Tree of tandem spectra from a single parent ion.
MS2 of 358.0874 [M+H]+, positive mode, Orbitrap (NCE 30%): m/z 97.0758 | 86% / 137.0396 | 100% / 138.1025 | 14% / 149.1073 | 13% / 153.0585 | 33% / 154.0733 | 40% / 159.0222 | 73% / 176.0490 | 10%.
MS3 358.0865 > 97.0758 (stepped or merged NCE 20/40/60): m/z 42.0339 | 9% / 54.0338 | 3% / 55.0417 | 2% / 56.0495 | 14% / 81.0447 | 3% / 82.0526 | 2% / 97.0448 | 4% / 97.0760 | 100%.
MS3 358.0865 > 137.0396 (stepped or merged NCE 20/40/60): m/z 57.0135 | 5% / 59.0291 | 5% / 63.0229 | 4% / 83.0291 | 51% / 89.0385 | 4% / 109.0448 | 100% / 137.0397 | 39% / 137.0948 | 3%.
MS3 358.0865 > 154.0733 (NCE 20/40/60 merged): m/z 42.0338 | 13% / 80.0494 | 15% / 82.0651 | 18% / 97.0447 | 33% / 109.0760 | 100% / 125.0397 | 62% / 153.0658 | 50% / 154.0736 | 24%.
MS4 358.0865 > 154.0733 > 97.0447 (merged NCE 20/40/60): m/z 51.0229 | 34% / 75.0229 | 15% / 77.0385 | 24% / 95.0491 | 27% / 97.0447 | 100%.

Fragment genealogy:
C14H17FN3O5S+ -(C9H8FNO5S)-> C5H9N2+
C14H17FN3O5S+ -(C6H11N3O4S)-> C8H6FO+
Based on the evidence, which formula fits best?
C14H16FN3O5S
SMILES:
Cc1cnn(C)c1S(=O)(=O)NCC(Oc1ccc(F)cc1)C(=O)O
